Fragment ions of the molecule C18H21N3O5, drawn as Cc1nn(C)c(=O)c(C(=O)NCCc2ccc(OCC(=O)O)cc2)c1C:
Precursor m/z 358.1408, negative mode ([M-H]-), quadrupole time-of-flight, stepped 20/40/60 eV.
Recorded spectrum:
<mz_array>68.051 109.078 136.076 137.072 162.056 300.136 314.151 358.142</mz_array>
<intensity_array>6 8 4 13 7 100 3 55</intensity_array>
<annotation>"" "C6H9N2-" "C8H10NO-" "C7H9N2O-" "C9H8NO2-" "C16H18N3O3-" "C17H20N3O3-" "C18H20N3O5-"</annotation>
